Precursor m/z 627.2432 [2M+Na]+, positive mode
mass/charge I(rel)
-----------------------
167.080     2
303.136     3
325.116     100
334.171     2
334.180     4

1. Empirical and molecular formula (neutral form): C16H18N2O4
2. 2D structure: Cc1cccc(OCC(=O)N(C2CC2)C2CC(=O)NC2=O)c1
3. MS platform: Bruker timsTOF Pro 2
4. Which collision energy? stepped 20/40/60 eV
5. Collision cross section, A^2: 236.6
